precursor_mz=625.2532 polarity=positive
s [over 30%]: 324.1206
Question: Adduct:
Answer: [2M+Na]+
Question: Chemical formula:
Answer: C17H19NO4
Question: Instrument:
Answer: Bruker timsTOF Pro 2
Question: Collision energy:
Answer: 20/40/60 eV combined
Question: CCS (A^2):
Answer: 249.7
